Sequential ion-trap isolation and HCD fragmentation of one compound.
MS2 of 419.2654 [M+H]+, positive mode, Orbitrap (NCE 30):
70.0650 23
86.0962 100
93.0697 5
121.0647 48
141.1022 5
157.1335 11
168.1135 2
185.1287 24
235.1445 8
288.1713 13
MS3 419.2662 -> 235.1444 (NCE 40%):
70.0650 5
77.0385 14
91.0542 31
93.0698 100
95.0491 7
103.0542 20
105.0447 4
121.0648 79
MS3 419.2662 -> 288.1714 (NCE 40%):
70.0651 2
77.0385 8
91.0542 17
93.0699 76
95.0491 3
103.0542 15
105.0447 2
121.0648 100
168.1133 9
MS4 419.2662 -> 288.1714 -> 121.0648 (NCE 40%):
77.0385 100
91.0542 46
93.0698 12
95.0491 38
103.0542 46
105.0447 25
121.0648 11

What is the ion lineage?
C22H35N4O4+ -(C9H16N2O2)-> C13H19N2O2+
C22H35N4O4+ -(C6H13NO2)-> C16H22N3O2+ -(C8H13N3O)-> C8H9O+
Q: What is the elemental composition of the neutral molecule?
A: C22H34N4O4
Q: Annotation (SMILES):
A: CC=CC=CC=CC(=O)N(C)C(C(=O)NC(C)C(=O)N1CCCC1C(N)=O)C(C)C
